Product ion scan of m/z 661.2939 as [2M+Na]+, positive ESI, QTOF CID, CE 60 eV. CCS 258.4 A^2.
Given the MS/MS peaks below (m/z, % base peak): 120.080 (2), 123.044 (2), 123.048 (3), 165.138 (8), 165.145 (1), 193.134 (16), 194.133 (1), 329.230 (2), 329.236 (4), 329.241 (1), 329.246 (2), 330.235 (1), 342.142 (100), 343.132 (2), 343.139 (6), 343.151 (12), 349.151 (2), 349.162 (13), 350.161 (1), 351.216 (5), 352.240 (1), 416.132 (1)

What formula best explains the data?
C16H21N3O4
Which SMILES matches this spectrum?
Cc1cc(C(=O)N2CCOCC2c2nnc(C(C)C)o2)c(C)o1
